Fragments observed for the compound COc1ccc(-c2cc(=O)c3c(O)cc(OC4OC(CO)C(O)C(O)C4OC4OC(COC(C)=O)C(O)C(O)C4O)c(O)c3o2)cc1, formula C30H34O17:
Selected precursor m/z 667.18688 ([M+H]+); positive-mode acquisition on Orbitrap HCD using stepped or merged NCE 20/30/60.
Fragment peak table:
258.05212 (0.10)[C14H10O5+]  286.04736 (0.13)[C15H10O6+]  301.07077 (1.00)[C16H13O6+]
